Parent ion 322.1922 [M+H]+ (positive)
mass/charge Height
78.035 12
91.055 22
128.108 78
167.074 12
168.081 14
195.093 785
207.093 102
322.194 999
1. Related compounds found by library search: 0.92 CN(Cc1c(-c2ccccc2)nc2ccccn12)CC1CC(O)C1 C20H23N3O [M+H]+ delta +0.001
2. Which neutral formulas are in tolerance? C20H23N3O (+2.5 ppm), C19H28ClNO (-3.2 ppm), C14H28ClN3O3 (+9.4 ppm); 17 CHNOPSFCl formulas within 10 ppm
3. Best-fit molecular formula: C20H23N3O
4. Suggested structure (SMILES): CN(Cc1c(-c2ccccc2)nc2ccccn12)CC1(CO)CC1
5. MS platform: Bruker timsTOF Pro 2
6. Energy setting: stepped 20/40/60 eV
7. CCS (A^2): 177.7
